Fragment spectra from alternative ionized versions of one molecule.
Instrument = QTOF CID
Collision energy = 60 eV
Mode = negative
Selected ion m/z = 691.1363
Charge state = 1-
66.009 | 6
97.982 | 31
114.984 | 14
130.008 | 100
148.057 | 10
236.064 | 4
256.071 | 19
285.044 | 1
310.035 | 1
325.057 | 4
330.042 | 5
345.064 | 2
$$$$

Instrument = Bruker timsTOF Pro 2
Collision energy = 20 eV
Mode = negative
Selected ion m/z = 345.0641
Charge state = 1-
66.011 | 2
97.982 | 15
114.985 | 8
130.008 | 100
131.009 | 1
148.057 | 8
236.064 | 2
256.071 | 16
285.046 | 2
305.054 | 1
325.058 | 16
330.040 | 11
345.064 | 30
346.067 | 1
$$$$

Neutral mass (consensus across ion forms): 346.0718 from 691.1363 as [2M-H]-; 346.0714 from 345.0641 as [M-H]-
Question: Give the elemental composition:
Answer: C13H13F3N4O2S
Question: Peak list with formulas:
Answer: from the [M-H]- precursor, 330.040 C12H9F3N4O2S-, 325.058 C13H11F2N4O2S-, 148.057 C9H7FN-, 130.008 C3H4N3OS-, 97.982 C2N3S-
Question: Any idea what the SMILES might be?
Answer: COc1nnc(NC(=O)NCc2ccccc2CC(F)(F)F)s1
